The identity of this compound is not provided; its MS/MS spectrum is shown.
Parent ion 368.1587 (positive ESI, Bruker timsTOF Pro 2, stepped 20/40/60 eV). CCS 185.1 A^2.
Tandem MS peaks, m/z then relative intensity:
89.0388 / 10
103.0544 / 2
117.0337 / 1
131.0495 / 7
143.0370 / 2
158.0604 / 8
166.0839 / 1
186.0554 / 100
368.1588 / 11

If [M+H]+ is correct, the neutral compound is 368.1587 - 1.0073 = 367.1514 Da.
Accurate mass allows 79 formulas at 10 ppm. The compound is C18H20F3N3O2 (+1.8 ppm, 9 rings plus double bonds).
Going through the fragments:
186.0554 C11H8NO2+, loss of C7H13F3N2
158.0604 C10H8NO+, loss of C8H13F3N2O
Annotation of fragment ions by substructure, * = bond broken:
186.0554 *C(=O)c1cn(C)c(=O)c2ccccc12
158.0604 *c1cn(C)c(=O)c2ccccc12
Spectrum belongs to 2-methyl-1-oxo-N-[1-(2,2,2-trifluoroethyl)piperidin-3-yl]-1,2-dihydroisoquinoline-4-carboxamide (C18H20F3N3O2); structure given as c12ccccc1c(C(=O)NC1CCCN(CC(F)(F)F)C1)cn(C)c2=O.
